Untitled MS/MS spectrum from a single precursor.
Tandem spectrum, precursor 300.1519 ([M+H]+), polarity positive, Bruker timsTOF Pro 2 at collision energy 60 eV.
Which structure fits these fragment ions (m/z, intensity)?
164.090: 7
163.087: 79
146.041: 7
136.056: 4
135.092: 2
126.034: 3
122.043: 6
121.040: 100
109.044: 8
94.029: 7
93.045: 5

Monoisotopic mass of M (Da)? 299.1434. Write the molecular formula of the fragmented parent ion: C17H19FN3O+. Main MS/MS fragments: 163.087 C9H11N2O+, 121.040 C6H5N2O+, 109.044 C7H6F+. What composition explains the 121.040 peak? C6H5N2O+. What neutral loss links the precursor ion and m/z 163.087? C8H8FN. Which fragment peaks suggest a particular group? 109.044 = fluorobenzyl. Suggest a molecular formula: C17H18FN3O. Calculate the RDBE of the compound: 10. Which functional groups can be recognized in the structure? amide, benzene ring, pyrazole, aryl fluoride. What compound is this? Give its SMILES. CC1CCn2ncc(C(=O)N3CCc4cc(F)ccc43)c2C1.
